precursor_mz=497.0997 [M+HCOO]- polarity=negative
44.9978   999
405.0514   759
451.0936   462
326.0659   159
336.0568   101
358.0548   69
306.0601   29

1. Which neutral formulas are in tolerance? C21H19F3N2O4S (-0.6 ppm), C19H22ClFN6S2 (-1.1 ppm), C29H15F3O2 (-2.0 ppm), C23H23ClF2O3S (-2.1 ppm); 184 CHNOPSFCl formulas within 5 ppm
2. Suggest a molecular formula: C21H19F3N2O4S
3. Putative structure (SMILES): CCOC(=O)Cn1nc(C(F)(F)F)cc1-c1ccc(-c2cccc(S(C)(=O)=O)c2)cc1
4. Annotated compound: Rovazolac
5. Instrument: Orbitrap ID-X, MSn scans merged into one pseudo-MS2
6. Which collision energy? merged NCE 15/20/40/60
